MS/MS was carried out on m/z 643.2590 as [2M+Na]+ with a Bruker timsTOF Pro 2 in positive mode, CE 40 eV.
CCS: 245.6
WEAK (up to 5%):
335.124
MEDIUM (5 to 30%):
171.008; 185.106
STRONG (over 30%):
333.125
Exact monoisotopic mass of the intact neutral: 310.1351
Molecular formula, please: C15H22N2O3S
What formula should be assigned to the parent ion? C30H44N4NaO6S2+
Assign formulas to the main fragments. 185.106 C10H14N2Na+; 171.008 C5H8NaO3S+
SMILES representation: CC(C)S(=O)(=O)CC(=O)N1CCN(C)c2ccccc2C1
